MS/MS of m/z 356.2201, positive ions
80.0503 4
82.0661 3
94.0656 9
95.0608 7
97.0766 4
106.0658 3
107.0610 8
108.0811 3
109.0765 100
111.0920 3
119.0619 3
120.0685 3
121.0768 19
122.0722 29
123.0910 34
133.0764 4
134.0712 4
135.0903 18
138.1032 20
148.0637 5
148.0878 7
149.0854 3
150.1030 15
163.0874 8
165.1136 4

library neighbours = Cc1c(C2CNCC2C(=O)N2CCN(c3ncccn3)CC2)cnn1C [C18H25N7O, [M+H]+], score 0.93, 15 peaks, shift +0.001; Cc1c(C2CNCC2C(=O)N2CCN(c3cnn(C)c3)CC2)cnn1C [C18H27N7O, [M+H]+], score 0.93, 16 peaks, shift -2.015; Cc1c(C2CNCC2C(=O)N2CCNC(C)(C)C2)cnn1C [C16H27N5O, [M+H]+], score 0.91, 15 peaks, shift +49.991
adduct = [M+H]+
formula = C18H25N7O
fragments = 163.0874 C9H11N2O+, 150.1030 C8H12N3+, 138.1032 C7H12N3+, 123.0910 C7H11N2+, 122.0722 C6H8N3+, 121.0768 C7H9N2+, 109.0765 C6H9N2+, 94.0656 C6H8N+
smiles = Cc1c(C2CNCC2C(=O)N2CCN(c3cnccn3)CC2)cnn1C
name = 2-{4-[(3R,4S)-4-(1,5-dimethyl-1H-pyrazol-4-yl)pyrrolidine-3-carbonyl]piperazin-1-yl}pyrazine
instrument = Bruker timsTOF Pro 2
collision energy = 60 eV
ccs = 193.5
